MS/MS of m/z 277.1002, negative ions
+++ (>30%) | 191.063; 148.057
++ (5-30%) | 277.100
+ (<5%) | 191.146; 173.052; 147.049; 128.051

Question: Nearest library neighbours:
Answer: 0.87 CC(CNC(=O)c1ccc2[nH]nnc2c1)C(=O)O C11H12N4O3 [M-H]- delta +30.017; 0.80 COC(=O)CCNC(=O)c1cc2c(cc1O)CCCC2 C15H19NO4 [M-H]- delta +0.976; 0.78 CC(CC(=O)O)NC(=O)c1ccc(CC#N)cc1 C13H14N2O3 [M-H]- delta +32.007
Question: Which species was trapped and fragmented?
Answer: [M-H]-
Question: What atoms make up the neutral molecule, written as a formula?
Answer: C14H15FN2O3
Question: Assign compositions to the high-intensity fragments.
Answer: 191.063 C10H8FN2O-; 148.057 C9H7FN-
Question: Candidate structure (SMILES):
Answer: Cc1cc(F)cc2[nH]c(C(=O)NCC(C)C(=O)O)cc12
Question: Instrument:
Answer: Bruker timsTOF Pro 2
Question: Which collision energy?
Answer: stepped 20/40/60 eV
Question: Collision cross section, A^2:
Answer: 164.6
